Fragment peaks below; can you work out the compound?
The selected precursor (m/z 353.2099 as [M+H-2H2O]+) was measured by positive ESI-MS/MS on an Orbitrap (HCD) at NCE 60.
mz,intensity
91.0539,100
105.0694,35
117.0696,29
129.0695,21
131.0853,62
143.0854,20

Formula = C23H32O5
Groups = carboxylic acid; alcohol; benzene ring
Smiles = O=C(O)CCCC=CCC1C(O)CC(O)C1C=CC(O)CCc1ccccc1
Name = Bimatoprost Acid
